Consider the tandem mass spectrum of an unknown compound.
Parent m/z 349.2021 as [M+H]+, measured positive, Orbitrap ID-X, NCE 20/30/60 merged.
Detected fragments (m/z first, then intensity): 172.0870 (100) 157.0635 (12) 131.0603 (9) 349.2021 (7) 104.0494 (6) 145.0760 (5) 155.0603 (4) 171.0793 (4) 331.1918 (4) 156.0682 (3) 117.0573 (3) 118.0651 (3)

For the [M+H]+ case the neutral comes to 349.2021 - 1.0073 = 348.1948 Da.
formula_candidates=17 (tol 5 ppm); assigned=C21H24N4O; error=-0.5 ppm; rdbe=12
Fragment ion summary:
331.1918 C21H23N4+, loss of water (H2O)
172.0870 C10H10N3+, loss of C11H15NO
157.0635 C9H7N3+, loss of C12H18NO
155.0603 C10H7N2+, loss of C11H18N2O
104.0494 C7H6N+, loss of C14H19N3O
Conclusion: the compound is OC1(CNCc2cn(C)nc2-c2ccncc2)CCCc2ccccc21, formula C21H24N4O.
